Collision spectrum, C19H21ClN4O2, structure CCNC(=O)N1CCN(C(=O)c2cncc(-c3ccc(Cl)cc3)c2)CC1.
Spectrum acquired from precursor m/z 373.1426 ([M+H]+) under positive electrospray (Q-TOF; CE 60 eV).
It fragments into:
Large, over 30%: 152.0499	153.0578	188.0265
Medium, 5 to 30%: 126.0467	161.0159	162.0121
Small, up to 5%: 125.0388	216.0215
